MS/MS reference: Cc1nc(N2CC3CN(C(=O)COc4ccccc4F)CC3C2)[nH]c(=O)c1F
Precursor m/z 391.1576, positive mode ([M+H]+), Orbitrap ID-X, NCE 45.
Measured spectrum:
(44.0495 35%) C2H6N+, (149.0230 37%), (170.0721 100%) C7H9FN3O+, (194.0721 50%) C9H9FN3O+, (208.0878 79%) C10H11FN3O+, (237.1142 79%) C11H14FN4O+, (239.1299 28%) C11H16FN4O+, (391.1564 36%) C19H21F2N4O3+
